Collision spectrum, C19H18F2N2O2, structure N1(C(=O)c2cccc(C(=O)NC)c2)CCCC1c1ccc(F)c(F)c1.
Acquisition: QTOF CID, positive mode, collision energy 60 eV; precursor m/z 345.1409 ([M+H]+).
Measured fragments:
# m/z,rel. int.
165.0524,3.6
162.0557,17.1
152.0437,13.4
151.0361,6.2
147.0614,9.8
146.0532,10.4
139.0359,2.9
134.0607,23.7
127.0362,83.3
116.0493,2.7
106.0659,100.0
103.0188,31.0
79.0544,3.3
77.0390,10.3
75.0234,18.0
65.0387,4.1
Collision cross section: 175.6
